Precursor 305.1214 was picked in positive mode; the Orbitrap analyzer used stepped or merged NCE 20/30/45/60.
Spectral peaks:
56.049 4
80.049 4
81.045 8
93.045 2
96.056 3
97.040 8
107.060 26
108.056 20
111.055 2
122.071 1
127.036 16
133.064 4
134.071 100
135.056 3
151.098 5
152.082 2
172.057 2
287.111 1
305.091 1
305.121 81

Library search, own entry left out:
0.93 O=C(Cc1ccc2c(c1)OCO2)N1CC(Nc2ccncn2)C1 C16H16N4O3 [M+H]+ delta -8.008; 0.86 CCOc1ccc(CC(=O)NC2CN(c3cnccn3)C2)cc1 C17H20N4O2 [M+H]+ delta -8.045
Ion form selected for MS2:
[M+H]+
State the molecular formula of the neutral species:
C15H14F2N4O
Give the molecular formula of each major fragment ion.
134.071 C7H8N3+, 127.036 C7H5F2+, 108.056 C5H6N3+, 107.060 C6H7N2+, 81.045 C4H5N2+
Name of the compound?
2-(2,4-difluorophenyl)-N-[1-(pyrazin-2-yl)azetidin-3-yl]acetamide
Output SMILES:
O=C(Cc1ccc(F)cc1F)NC1CN(c2cnccn2)C1
